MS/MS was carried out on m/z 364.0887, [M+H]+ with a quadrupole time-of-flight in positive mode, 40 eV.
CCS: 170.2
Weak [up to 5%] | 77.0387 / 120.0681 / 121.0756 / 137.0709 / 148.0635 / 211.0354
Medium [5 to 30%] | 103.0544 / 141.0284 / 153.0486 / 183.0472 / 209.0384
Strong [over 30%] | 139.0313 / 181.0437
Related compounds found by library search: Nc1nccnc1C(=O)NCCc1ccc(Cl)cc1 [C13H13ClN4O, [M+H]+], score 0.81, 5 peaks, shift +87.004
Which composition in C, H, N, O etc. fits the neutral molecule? C17H18ClN3O2S
Annotation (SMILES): O=C(Cc1csc(N2CCCC2=O)n1)NCCc1ccc(Cl)cc1
